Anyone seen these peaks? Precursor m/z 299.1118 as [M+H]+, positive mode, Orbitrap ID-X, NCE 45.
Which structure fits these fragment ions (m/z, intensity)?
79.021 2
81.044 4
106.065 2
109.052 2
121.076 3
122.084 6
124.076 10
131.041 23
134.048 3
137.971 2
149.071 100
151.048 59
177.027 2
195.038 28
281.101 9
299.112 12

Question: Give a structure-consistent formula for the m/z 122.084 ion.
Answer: C7H10N2+
Question: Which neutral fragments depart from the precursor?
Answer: H2O (water) to 281.101
Question: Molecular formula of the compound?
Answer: C13H13F3N4O
Question: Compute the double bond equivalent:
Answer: 8
Question: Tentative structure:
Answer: CCc1ccncc1NC(=O)c1ccn(CC(F)(F)F)n1
